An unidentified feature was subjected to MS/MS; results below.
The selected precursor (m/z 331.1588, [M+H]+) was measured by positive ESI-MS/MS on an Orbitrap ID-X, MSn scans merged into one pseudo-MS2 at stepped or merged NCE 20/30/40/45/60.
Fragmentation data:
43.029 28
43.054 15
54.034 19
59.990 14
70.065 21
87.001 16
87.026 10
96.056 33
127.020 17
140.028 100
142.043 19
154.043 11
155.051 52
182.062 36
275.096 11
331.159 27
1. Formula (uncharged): C17H22N4OS
2. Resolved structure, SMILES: CC(C)c1nnc2sc(COc3ccc(C(C)(C)C)cc3)nn12
